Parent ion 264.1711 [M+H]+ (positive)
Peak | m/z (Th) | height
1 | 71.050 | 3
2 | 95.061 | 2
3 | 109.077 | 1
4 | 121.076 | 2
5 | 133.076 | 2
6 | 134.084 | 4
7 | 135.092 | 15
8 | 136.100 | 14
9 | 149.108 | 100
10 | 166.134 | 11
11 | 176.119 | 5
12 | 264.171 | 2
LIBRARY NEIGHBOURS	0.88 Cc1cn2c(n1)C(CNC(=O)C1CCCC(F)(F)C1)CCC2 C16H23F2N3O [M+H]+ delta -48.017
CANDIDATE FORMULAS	C7H21N9S (-0.9 ppm), C14H21N3O2 (+1.7 ppm), C11H22FN3O3 (-2.6 ppm); 7 CHNOPSFCl formulas within 10 ppm
FORMULA	C14H21N3O2
FRAGMENTS	149.108 C9H13N2+; 136.100 C8H12N2+; 135.092 C8H11N2+
SMILES	n12cc(C)nc1C(CNC(=O)C1CCCO1)CCC2
NAME	(2R)-N-({2-methyl-5H,6H,7H,8H-imidazo[1,2-a]pyridin-8-yl}methyl)oxolane-2-carboxamide
INSTRUMENT	Bruker timsTOF Pro 2
COLLISION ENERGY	40 eV
CCS	162.8
